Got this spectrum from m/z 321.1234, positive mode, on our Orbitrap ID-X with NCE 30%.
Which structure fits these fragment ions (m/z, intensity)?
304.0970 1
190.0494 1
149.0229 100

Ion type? [M+H-H2O]+. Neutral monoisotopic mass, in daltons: 338.1267. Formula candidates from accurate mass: C19H18N2O4 (+0.1 ppm), C11H20ClFN6O3 (-0.8 ppm), C16H19FN2O5 (-3.3 ppm), C14H27ClN2OS2 (+4.0 ppm), C16H25ClF2OS (-4.7 ppm); 36 CHNOPSFCl formulas within 5 ppm. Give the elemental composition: C19H18N2O4. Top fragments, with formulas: 149.0229 C8H5O3+. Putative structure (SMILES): Cn1ccc2cc(C(O)CNC(=O)c3ccc4c(c3)OCO4)ccc21.
